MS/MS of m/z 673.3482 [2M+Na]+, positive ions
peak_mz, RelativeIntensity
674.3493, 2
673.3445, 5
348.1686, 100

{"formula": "C19H23N3O2", "instrument": "Bruker timsTOF Pro 2", "collision_energy": "20 eV", "ccs": "258.4"}
